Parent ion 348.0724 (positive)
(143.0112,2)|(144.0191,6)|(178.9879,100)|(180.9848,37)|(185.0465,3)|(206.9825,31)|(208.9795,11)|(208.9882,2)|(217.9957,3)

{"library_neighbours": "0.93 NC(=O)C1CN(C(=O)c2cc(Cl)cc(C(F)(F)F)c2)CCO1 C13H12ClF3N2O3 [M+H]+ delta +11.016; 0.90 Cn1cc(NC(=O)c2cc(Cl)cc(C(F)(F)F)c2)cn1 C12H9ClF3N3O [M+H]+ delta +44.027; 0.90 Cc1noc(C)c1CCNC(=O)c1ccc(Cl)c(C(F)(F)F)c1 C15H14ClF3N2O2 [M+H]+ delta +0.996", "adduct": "[M+H]+", "candidate_formulas": "C17H17NO3S2 (+0.4 ppm), C14H13ClF3N3O2 (+0.8 ppm), C12H18ClF3NO3P (-3.9 ppm), C15H14FN5S2 (-6.7 ppm), C9H18FN3O6S2 (+8.7 ppm); 96 CHNOPSFCl formulas within 10 ppm", "formula": "C14H13ClF3N3O2", "fragments": "206.9825 C8H3ClF3O+; 178.9879 C7H3ClF3+", "groups": "amide, methoxy, benzene ring, pyrazole, trifluoromethyl, aryl chloride", "smiles": "COCCn1cc(NC(=O)c2cc(Cl)cc(C(F)(F)F)c2)cn1", "name": "3-chloro-N-[1-(2-methoxyethyl)-1H-pyrazol-4-yl]-5-(trifluoromethyl)benzamide", "instrument": "Bruker timsTOF Pro 2", "collision_energy": "60 eV", "ccs": "184.0"}
